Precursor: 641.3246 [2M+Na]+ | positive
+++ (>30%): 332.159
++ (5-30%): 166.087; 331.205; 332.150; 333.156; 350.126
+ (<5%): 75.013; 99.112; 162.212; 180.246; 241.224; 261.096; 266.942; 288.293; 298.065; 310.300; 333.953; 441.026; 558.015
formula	C15H23N3O4
fragments	166.087 C9H12NO2+
smiles	CC1CC(C(=O)O)CN(C(=O)NC2CC(=O)N(C3CC3)C2)C1
name	1-[(1-cyclopropyl-5-oxopyrrolidin-3-yl)carbamoyl]-5-methylpiperidine-3-carboxylic acid
instrument	Bruker timsTOF Pro 2
collision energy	40 eV
ccs	237.4
